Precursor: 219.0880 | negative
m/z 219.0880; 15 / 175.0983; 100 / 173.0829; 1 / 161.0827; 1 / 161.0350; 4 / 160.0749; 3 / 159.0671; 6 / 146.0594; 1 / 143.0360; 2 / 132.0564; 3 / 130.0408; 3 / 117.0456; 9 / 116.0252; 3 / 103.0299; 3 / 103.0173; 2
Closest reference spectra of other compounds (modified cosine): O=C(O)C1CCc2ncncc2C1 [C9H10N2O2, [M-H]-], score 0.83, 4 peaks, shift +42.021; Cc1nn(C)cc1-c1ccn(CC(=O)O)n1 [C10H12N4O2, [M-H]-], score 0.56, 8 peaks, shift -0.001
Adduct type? [M-H]-
Neutral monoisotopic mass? 220.0960
Which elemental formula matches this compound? C10H12N4O2
Translate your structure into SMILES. CN(C)c1ncnc2c1cc(C(=O)O)n2C
MS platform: Orbitrap ID-X, MSn scans merged into one pseudo-MS2
Energy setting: stepped or merged NCE 15/20/40/60
